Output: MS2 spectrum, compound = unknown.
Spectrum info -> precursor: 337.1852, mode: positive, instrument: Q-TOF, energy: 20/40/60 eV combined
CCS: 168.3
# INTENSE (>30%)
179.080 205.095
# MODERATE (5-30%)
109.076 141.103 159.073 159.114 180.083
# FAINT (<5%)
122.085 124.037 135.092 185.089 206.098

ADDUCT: [M+H]+
FORMULA: C14H23F3N4O2
SMILES: Cc1nn(CC(F)(F)F)c(C)c1C(C)NC(=O)NCC(C)(C)O
